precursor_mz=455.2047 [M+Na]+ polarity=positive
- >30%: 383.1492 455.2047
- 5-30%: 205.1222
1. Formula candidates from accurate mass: C22H32ClF3N2O (-0.1 ppm), C17H38ClN2O6P (-0.3 ppm), C25H36O2S2 (-0.4 ppm), C24H32O7 (+1.6 ppm), C12H27F3N10O4 (-3.3 ppm); 63 CHNOPSFCl formulas within 5 ppm
2. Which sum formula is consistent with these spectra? C24H32O7
3. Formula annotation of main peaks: 383.1492 C22H23O6+; 205.1222 C13H17O2+
4. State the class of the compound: Tannins / Hydrolyzable tannins
5. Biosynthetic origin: Shikimates and Phenylpropanoids > Lignans
6. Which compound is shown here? Schisandrin
7. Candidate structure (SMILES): COc1cc2c(c(OC)c1OC)-c1c(cc(OC)c(OC)c1OC)CC(C)(O)C(C)C2
8. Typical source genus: Schisandra
9. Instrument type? Orbitrap ID-X
10. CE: 20% (normalized)
